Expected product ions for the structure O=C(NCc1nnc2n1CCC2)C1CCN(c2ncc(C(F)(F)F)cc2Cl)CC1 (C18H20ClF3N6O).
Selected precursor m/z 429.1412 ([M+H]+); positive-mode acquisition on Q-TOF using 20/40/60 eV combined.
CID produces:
Peak m/z:
82.0652; 110.0716; 122.0718; 139.0985; 179.9829; 197.0096; 209.0096; 235.0250; 263.0562; 273.0414; 291.0506; 369.1224; 389.1291; 409.1355; 429.1419
Abund:
45; 411; 609; 886; 36; 32; 750; 146; 214; 33; 268; 40; 31; 637; 1000
ann:
C5H8N+; C5H8N3+; C6H8N3+; -; C6H2ClF3N+; C6H5ClF3N2+; C7H5ClF3N2+; C9H7ClF3N2+; C11H11ClF3N2+; C12H9ClF3N2+; C12H11ClF3N2O+; C18H18ClN6O+; C18H19ClFN6O+; C18H20ClF2N6O+; C18H21ClF3N6O+
CCS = 191.8
